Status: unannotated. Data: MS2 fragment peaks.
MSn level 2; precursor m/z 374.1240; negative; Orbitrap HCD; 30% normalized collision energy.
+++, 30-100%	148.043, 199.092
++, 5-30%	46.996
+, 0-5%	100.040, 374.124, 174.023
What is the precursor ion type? [M-H]-
Determine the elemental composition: C20H22FNO3S
Annotated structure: CSCCC(NC(=O)C(C)c1ccc(-c2ccccc2)c(F)c1)C(=O)O
Structure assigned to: Flurbiprofen L-methionine
